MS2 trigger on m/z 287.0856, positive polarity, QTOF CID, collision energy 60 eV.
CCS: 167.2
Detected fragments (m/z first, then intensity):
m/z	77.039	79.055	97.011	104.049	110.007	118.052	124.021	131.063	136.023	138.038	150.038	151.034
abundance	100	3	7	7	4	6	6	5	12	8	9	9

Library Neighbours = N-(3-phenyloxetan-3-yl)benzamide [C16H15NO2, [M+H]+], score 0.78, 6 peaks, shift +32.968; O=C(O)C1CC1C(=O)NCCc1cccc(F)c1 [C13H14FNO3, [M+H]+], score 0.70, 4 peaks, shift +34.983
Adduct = [M+H]+
Neutral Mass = 286.0776
Candidate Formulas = C8H14N8S2 (+0.1 ppm), C15H14N2O2S (+2.5 ppm), C13H19O3PS (-3.2 ppm), C16H15O3P (+8.5 ppm); 41 CHNOPSFCl formulas within 10 ppm
Formula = C15H14N2O2S
Fragments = 151.034 C7H7N2S+, 150.038 C8H8NS+, 138.038 C7H8NS+, 136.023 C7H6NS+, 124.021 C6H6NS+, 104.049 C7H6N+, 79.055 C6H7+, 77.039 C6H5+
Smiles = N(C(=O)COc1ccccc1)c1sc(C)c(C)c1C#N
Name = N-(3-cyano-4,5-dimethylthiophen-2-yl)-2-phenoxyacetamide
